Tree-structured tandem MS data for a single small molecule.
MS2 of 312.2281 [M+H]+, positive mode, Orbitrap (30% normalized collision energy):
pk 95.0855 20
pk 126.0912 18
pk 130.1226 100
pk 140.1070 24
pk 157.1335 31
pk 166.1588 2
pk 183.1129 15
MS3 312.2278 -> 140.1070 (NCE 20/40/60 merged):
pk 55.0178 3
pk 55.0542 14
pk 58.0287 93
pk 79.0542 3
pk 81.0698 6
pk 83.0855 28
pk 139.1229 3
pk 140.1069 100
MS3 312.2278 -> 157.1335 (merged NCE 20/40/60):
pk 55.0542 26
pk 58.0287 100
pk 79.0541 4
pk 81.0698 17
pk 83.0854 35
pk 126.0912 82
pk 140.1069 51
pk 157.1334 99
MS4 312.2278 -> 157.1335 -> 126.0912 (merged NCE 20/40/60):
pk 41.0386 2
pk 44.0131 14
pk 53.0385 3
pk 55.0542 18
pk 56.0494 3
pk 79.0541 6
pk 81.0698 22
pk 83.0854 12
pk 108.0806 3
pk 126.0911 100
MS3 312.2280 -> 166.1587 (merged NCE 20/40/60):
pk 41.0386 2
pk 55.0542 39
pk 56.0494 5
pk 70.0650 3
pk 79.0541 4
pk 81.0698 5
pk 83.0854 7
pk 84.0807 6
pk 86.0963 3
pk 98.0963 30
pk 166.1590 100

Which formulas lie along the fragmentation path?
C16H30N3O3+ -(C8H16N2O2)-> C8H14NO+
C16H30N3O3+ -(C8H13NO2)-> C8H17N2O+ -(CH5N)-> C7H12NO+
FORMULA	C16H29N3O3
NAME	4-({[2-(hydroxymethyl)cyclohexyl]carbamoyl}amino)-N-methylcyclohexane-1-carboxamide
SMILES	C1CCCC(CO)C1NC(=O)NC1CCC(C(=O)NC)CC1
